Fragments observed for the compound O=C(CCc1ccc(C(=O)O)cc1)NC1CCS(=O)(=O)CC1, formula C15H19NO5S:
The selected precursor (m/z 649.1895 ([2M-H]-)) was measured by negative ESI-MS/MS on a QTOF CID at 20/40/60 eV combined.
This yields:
324.0917 1000
280.1023 177
649.1875 56
216.1398 51
Ion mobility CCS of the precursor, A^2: 242.4
